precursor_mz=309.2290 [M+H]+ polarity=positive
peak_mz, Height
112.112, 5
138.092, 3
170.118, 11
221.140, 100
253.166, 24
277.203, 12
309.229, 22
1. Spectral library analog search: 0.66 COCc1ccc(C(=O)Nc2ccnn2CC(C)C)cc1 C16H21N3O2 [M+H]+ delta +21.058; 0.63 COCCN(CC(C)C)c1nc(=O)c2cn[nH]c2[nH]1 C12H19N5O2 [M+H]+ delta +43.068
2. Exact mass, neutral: 308.2212
3. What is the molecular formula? C16H28N4O2
4. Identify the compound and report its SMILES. COC1(C)CCCN(C(=O)Nc2cnn(C(C)(C)C)c2)CC1
5. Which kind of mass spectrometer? Bruker timsTOF Pro 2
6. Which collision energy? 20 eV
7. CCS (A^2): 184.2
